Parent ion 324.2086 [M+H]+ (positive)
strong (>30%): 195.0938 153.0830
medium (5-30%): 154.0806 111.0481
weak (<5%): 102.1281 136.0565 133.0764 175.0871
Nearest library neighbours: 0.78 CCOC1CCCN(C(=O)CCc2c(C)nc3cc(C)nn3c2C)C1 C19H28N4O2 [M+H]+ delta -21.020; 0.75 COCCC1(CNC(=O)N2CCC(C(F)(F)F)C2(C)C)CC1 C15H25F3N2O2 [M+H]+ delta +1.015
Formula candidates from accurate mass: C17H26FN3O2 (+1.3 ppm), C17H29N3OS (-5.6 ppm), C12H29N5O3S (+6.8 ppm), C13H22FN9 (+9.6 ppm); 16 CHNOPSFCl formulas within 10 ppm
Elemental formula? C17H26FN3O2
Which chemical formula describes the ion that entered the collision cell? C17H27FN3O2+
What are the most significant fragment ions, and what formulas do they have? 195.0938 C10H12FN2O+; 153.0830 C8H10FN2+; 111.0481 C6H6FN+
Any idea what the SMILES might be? CC(=O)Nc1cc(NC(C)C(=O)N(C(C)C)C(C)C)ccc1F
Instrument: Bruker timsTOF Pro 2
Collision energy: 40 eV
CCS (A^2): 174.6
